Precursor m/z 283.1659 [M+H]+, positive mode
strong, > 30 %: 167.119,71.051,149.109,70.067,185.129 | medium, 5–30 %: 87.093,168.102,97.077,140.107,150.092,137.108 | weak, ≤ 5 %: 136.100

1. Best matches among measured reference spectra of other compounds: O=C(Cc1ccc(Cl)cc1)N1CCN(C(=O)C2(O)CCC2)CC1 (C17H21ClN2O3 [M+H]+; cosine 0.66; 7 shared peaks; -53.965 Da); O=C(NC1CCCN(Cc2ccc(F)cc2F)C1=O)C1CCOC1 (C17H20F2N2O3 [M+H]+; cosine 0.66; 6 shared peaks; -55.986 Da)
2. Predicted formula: C14H22N2O4
3. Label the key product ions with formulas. 167.119 C9H15N2O+, 149.109 C9H13N2+, 71.051 C4H7O+
4. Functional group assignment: amide
5. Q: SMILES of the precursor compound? O=C(NCC1(NC(=O)C2CCCO2)CC1)C1CCCO1
6. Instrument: Bruker timsTOF Pro 2
7. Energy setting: 40 eV
8. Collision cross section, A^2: 166.3
